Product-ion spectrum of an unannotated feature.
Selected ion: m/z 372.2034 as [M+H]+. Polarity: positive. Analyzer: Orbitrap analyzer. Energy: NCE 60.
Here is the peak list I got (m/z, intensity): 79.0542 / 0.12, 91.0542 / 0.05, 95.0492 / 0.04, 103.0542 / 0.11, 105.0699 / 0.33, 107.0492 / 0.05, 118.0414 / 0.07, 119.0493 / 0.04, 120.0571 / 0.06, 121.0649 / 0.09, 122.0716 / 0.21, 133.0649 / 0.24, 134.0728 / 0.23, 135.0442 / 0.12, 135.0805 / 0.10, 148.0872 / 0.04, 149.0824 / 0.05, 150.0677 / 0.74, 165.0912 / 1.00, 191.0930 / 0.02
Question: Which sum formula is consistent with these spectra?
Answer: C19H25N5O3
Question: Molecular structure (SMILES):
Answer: COc1ccc(C(C)NC(=O)N2CCN(c3ncccn3)CC2)cc1OC
